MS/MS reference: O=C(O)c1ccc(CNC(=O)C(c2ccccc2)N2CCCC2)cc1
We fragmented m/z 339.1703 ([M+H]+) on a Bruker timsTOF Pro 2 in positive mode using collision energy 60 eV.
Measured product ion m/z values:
77.039 / 0.04, 79.055 / 0.03, 91.055 / 0.63, 106.066 / 0.04, 107.050 / 0.38, 118.066 / 0.12, 131.087 / 0.09, 135.045 / 0.24, 150.056 / 0.03, 152.063 / 0.03, 160.113 / 1.00, 165.071 / 0.07
